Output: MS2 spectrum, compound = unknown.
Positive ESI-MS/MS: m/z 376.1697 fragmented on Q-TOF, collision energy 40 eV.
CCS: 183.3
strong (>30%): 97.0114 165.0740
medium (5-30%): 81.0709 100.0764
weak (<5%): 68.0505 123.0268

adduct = [M+H]+
formula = C19H25N3O3S
smiles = COC1CC(c2nnc(C)o2)N(C(=O)C2(c3cccs3)CCCCC2)C1
